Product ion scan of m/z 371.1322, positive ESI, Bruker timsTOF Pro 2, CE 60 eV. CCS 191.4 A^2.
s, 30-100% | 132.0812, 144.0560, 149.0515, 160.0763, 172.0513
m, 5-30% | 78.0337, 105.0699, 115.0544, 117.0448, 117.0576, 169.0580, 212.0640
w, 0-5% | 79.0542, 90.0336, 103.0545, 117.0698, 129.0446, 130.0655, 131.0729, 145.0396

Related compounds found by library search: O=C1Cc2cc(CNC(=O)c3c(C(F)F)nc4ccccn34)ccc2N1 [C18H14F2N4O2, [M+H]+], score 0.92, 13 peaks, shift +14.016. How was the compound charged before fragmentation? [M+H]+. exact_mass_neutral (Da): 370.1241. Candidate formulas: C19H16F2N4O2 (+2.1 ppm), C22H15FN4O (+5.2 ppm), C13H19ClN8O3 (-5.2 ppm); 119 CHNOPSFCl formulas within 10 ppm. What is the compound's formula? C19H16F2N4O2. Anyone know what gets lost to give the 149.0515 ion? C11H11FN2O2. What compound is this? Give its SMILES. CC(NC(=O)c1c(C(F)F)nc2ccccn12)c1ccc2c(c1)CC(=O)N2. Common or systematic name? 2-(difluoromethyl)-N-[1-(2-oxo-2,3-dihydro-1H-indol-5-yl)ethyl]imidazo[1,2-a]pyridine-3-carboxamide.
